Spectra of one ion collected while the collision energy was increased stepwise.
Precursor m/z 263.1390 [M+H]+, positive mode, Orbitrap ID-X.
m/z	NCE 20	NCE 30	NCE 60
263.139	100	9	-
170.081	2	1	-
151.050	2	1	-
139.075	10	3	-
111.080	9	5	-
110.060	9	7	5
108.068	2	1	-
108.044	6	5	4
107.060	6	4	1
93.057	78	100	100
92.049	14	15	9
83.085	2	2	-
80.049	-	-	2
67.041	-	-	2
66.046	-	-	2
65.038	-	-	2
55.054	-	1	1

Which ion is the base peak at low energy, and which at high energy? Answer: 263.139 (C14H19N2O3+) and 93.057 (C6H7N+), respectively.
{"fragments": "139.075 C8H11O2+; 93.057 C6H7N+; 92.049 C6H6N+", "formula": "C14H18N2O3", "smiles": "O=C(NOCc1cccnc1)C12CCCC1OCC2"}
